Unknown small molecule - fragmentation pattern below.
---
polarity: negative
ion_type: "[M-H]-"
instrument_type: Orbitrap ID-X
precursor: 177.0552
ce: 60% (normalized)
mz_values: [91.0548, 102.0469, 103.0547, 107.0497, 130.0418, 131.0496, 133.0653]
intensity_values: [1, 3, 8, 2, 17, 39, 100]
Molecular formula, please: C10H10O3
Structure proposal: O=C(O)C1CCc2cccc(O)c21
